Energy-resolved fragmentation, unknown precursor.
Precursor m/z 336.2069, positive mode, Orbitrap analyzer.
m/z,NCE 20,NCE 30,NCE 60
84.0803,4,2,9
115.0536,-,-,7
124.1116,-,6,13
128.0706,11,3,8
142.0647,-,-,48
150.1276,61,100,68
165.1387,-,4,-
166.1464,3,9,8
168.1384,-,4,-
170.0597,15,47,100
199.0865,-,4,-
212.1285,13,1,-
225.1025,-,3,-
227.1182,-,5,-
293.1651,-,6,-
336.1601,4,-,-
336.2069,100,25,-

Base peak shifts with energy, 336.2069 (C21H26N3O+) first, then 170.0597 (C11H8NO+) at the top of the ramp.
So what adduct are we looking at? [M+H]+
Product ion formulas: 170.0597 C11H8NO+, 150.1276 C10H16N+, 142.0647 C10H8N+, 124.1116 C8H14N+
Write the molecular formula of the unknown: C21H25N3O
Structure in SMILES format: Cc1ccnc2ccc(C(=O)N3CC(N4CC5CCCC5C4)C3)cc12
